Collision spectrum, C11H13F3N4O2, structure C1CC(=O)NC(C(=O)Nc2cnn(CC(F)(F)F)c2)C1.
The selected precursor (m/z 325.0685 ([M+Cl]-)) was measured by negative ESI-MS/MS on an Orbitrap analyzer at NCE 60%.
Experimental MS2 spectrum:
108.0198	100
183.0114	31
96.0449	21
41.9980	17
67.0296	11
97.0201	9
179.0692	7
125.0149	7
